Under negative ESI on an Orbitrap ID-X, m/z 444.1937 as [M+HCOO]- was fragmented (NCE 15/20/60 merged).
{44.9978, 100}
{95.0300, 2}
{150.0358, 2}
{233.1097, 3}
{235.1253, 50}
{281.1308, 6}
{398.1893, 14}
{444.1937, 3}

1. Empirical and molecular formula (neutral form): C22H26FN3O3
2. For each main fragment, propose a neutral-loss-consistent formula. 398.1893 C22H25FN3O3-; 235.1253 C13H16FN2O-
3. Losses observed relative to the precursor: CH2O2 (formic acid from the adduct) to 398.1893
4. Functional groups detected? amide, methoxy, urea, benzene ring, piperidine, aryl fluoride
5. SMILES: COc1cccc(CNC(=O)N2CCC(C(=O)NCc3ccc(F)cc3)CC2)c1
